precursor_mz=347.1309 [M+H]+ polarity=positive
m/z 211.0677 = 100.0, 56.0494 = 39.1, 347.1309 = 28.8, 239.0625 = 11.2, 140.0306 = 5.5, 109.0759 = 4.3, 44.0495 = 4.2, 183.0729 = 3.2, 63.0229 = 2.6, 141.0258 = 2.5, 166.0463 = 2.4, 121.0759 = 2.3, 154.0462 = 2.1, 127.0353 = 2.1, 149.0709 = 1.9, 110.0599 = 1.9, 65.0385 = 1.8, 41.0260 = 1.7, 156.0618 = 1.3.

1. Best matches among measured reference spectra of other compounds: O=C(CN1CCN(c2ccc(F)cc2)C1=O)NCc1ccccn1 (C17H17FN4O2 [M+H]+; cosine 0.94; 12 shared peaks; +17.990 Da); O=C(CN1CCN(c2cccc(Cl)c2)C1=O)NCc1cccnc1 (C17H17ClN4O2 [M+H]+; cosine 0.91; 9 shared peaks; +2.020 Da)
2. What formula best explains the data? C17H16F2N4O2
3. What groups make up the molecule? amide; urea; benzene ring; pyridine; aryl fluoride
4. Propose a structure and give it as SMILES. Cc1ccnc(NC(=O)CN2CCN(c3ccc(F)c(F)c3)C2=O)c1
5. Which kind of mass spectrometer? Orbitrap ID-X, MSn scans merged into one pseudo-MS2
6. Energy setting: stepped or merged NCE 20/30/40/60
